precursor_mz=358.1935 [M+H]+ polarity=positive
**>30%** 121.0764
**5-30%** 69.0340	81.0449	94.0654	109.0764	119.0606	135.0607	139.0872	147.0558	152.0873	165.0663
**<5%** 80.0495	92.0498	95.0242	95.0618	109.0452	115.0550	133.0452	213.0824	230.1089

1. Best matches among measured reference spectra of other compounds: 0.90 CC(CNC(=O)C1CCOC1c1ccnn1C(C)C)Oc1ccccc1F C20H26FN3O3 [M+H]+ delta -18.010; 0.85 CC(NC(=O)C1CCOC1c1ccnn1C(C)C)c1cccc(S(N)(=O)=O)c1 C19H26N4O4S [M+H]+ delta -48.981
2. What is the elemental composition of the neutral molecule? C20H24FN3O2
3. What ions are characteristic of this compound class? 109.0452 = fluorobenzyl
4. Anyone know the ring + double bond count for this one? 10
5. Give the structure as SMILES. CC(C)n1nccc1C1OCCC1C(=O)NC1CC1c1ccccc1F
6. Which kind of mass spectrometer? Bruker timsTOF Pro 2
7. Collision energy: 40 eV
8. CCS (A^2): 188.8
